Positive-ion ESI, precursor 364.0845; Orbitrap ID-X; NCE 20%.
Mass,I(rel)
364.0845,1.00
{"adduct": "[M+H]+", "candidate_formulas": "C20H14ClN3O2 (-0.6 ppm), C11H16F3NO9 (-1.4 ppm), C15H15Cl2N7 (+1.7 ppm), C18H13N5O2S (-4.9 ppm); 56 CHNOPSFCl formulas within 5 ppm", "formula": "C20H14ClN3O2"}
